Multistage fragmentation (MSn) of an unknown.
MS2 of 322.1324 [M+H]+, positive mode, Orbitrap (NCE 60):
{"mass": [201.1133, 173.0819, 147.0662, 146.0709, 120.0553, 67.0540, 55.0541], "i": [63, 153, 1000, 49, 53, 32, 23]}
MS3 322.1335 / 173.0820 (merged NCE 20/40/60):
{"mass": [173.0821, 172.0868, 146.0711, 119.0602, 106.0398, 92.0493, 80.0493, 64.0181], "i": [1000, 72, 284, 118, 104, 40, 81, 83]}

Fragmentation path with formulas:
C14H20N5O2S+, minus C5H11NO2S gives C9H9N4+
{"formula": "C14H19N5O2S", "smiles": "C1CN(c2nccn3nccc23)CCC1NS(=O)(=O)C1CC1"}
